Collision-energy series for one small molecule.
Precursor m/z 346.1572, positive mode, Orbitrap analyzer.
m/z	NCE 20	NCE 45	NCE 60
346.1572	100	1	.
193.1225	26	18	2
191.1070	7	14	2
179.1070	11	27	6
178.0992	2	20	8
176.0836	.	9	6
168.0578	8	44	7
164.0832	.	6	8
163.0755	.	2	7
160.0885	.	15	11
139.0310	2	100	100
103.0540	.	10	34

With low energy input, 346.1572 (C20H25ClNO2+) is the prominent product ion; with high energy input, 139.0310 (C8H8Cl+) is.
Which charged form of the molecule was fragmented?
[M+H]+
Which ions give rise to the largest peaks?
193.1225 C12H17O2+, 191.1070 C12H15O2+, 179.1070 C11H15O2+, 168.0578 C9H11ClN+, 139.0310 C8H8Cl+, 103.0540 C8H7+
Provide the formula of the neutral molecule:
C20H24ClNO2
Report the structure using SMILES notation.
COc1cc2c(cc1OC)C(C)N(CCc1ccc(Cl)cc1)CC2
